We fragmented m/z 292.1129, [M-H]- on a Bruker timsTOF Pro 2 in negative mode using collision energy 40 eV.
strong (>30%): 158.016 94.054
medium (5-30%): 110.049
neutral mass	293.1198
candidate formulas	C14H19N3O2S (+1.3 ppm), C6H18ClF2N7O2 (+7.9 ppm), C7H19F3N5O2P (-9.1 ppm); 28 CHNOPSFCl formulas within 10 ppm
formula	C14H19N3O2S
precursor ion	C14H18N3O2S-
fragments	158.016 C5H6N2O2S-, 94.054 C5H6N2-
groups	aniline nitrogen, sulfonamide, benzene ring, pyrazole
smiles	CCc1cccc(N(C)S(=O)(=O)c2c(C)n[nH]c2C)c1
